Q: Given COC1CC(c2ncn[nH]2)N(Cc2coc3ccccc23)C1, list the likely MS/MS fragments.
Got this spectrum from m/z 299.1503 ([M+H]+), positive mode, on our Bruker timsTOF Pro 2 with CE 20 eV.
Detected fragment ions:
mz,intensity
131.0496,100
135.0670,11
150.0669,3
167.0933,50
181.1088,2
230.1182,6
267.1251,2
299.1510,79
